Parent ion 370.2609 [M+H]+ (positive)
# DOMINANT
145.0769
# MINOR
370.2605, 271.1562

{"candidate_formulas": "C21H31N5O (+2.1 ppm), C20H36ClN3O (-2.9 ppm), C18H37F2NO2S (+6.3 ppm), C18H35N5OS (-7.1 ppm), C14H36N5O4P (+8.5 ppm); 19 CHNOPSFCl formulas within 10 ppm", "formula": "C21H31N5O", "fragments": "145.0769 C9H9N2+", "groups": "tertiary amine; urea; pyridine; piperidine; imidazole", "smiles": "Cc1ccn2c(CN3CCC(NC(=O)NC4CCCCC4)CC3)cnc2c1", "instrument": "Bruker timsTOF Pro 2", "collision_energy": "20 eV", "ccs": "203.0"}
